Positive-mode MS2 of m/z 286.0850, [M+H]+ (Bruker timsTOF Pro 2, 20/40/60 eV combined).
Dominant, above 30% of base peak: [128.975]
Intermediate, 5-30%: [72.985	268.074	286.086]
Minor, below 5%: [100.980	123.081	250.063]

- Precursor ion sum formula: C13H17ClNO4+
- Dominant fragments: 268.074 C13H15ClNO3+; 128.975 C5H2ClO2+; 100.980 C4H2ClO+; 72.985 C3H2Cl+
- Which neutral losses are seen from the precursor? H2O (water) to 268.074
- Which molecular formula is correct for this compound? C13H16ClNO4
- Putative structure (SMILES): O=C(O)CCC1CCCCN1C(=O)c1ccc(Cl)o1
